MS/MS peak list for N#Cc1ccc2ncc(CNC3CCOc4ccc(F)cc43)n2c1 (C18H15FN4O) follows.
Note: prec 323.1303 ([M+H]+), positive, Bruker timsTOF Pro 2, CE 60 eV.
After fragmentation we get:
104.0613:59 117.0445:46[C7H5N2+] 144.0568:100 236.0715:7
